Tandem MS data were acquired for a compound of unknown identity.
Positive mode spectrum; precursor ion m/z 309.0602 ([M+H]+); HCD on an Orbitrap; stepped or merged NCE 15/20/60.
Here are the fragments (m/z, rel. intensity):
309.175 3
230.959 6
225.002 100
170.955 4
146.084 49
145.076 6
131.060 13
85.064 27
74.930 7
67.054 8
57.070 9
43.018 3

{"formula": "C14H17BrN2O", "smiles": "Cc1cc2c(cnn2C2CCCCO2)c(Br)c1C"}
